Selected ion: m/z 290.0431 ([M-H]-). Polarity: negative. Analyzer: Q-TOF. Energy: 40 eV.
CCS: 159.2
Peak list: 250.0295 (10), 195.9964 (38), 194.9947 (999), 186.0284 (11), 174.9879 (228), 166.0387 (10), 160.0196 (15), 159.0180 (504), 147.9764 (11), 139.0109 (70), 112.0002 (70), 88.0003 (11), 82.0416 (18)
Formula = C10H9ClF3N5
Name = 3-chloro-N-[2-(1H-1,2,3-triazol-4-yl)ethyl]-5-(trifluoromethyl)pyridin-2-amine
Smiles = FC(F)(F)c1cnc(NCCc2c[nH]nn2)c(Cl)c1
